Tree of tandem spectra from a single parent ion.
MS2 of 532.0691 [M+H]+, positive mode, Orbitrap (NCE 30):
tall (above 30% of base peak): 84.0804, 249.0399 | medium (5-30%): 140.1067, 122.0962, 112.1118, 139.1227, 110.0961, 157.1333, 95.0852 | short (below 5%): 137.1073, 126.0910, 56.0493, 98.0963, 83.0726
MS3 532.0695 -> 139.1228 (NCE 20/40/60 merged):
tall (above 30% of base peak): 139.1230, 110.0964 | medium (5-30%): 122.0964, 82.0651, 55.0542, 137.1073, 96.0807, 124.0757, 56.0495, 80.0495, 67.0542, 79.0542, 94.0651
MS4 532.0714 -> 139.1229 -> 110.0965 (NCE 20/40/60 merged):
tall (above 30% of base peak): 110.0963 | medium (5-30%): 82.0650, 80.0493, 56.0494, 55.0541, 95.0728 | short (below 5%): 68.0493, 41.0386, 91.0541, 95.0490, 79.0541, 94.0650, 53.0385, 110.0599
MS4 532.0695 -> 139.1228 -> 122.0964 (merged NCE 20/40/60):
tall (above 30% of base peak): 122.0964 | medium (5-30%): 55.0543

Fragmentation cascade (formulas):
C21H22F3IN3O2+ -(C13H7F3INO2)-> C8H15N2+ -(CH3N)-> C7H12N+
C21H22F3IN3O2+ -(C13H7F3INO2)-> C8H15N2+ -(H3N)-> C8H12N+
{"formula": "C21H21F3IN3O2", "smiles": "O=C(c1ccc(F)c(F)c1Nc1ccc(I)cc1F)N1CC(O)(C2CCCCN2)C1", "name": "Cobimetinib"}
